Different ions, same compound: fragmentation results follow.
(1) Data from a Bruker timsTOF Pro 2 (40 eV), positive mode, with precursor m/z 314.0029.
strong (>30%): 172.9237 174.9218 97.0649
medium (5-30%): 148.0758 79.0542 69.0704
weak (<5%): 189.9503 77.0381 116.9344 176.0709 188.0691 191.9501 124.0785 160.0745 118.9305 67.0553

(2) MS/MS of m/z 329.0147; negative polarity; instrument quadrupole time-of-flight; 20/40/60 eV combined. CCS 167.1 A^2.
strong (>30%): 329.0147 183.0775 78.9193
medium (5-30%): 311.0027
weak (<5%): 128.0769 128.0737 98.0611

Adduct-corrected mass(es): 330.0222 from 314.0029 as [M+H-NH3]+, 330.0220 from 329.0147 as [M-H]-.
Q: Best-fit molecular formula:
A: C12H15BrN2O4
Q: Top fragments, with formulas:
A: from the [M+H-NH3]+ precursor, 189.9503 C5H5BrNO2+; 172.9237 C5H2BrO2+; 97.0649 C6H9O+; 79.0542 C6H7+; 69.0704 C5H9+
Q: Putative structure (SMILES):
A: NC(=O)C1(CNC(=O)c2ccc(Br)o2)CCOCC1
